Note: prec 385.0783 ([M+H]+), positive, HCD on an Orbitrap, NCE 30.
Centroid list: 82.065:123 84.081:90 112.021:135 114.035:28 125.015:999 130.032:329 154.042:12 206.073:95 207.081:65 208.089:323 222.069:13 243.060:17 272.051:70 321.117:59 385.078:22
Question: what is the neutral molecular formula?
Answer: C17H18ClFN2O3S
Question: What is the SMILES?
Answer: c1(F)ccc(OCC2CCN(S(=O)(=O)Cc3cccc(Cl)c3)C2)nc1
